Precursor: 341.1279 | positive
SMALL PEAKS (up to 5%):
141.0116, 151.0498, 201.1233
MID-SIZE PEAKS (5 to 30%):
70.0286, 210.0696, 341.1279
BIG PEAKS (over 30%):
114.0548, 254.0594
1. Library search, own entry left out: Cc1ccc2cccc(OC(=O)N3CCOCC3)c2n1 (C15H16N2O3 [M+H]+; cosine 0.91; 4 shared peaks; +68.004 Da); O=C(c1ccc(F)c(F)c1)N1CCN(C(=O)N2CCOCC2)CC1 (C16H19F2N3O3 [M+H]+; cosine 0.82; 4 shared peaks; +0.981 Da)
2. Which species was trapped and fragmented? [M+H]+
3. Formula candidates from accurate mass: C14H26ClO5P (0.0 ppm), C14H20N4O4S (+0.3 ppm), C12H22F2N4OS2 (+0.9 ppm), C16H22Cl2N4 (-4.5 ppm); 36 CHNOPSFCl formulas within 5 ppm
4. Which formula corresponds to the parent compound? C14H20N4O4S
5. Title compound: N-(5-methyl-1,3-thiazol-2-yl)-N-(morpholine-4-carbonyl)morpholine-4-carboxamide
6. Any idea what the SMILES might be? Cc1cnc(N(C(=O)N2CCOCC2)C(=O)N2CCOCC2)s1
7. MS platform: Orbitrap ID-X
8. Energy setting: NCE 20%
